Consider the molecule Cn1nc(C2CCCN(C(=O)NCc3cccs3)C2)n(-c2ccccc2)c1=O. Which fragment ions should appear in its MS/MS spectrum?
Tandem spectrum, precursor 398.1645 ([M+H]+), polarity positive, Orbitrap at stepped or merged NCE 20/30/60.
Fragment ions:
53.0383 ... 2 [C4H5+]
97.0102 ... 100 [C5H5S+]
188.0818 ... 10 [C10H10N3O+]
200.0819 ... 4 [C11H10N3O+]
230.1290 ... 2 [C13H16N3O+]
240.1134 ... 3 [C14H14N3O+]
242.1290 ... 3 [C14H16N3O+]
285.1347 ... 25 [C15H17N4O2+]
398.1641 ... 6 [C20H24N5O2S+]
